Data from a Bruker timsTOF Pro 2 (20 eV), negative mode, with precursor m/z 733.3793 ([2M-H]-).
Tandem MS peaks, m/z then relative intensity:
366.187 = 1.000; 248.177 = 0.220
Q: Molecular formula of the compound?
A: C18H29N3O3S
Q: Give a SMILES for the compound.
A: Cc1cc(NC(=O)CCCC2CCCCC2)n(C2CCS(=O)(=O)C2)n1
